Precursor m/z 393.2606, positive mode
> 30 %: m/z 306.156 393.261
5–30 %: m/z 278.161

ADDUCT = [M+H]+
FORMULA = C19H32N6O3
FRAGMENTS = 306.156 C14H20N5O3+, 278.161 C13H20N5O2+
GROUPS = amide, imidazole, pyrimidine
SMILES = CC(C)CCNC(=O)Cn1c(NCCC(C)C)nc2c1c(=O)n(C)c(=O)n2C
INSTRUMENT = Orbitrap ID-X
COLLISION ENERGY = 20% (normalized)
